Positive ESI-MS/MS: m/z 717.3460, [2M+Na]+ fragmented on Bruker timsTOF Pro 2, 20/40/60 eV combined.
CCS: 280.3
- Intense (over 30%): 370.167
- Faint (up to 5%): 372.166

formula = C17H25N5OS
fragments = 370.167 C17H25N5NaOS+
smiles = CCn1cc(C(=O)N2CCCCC2c2nc(C(C)(C)C)cs2)nn1
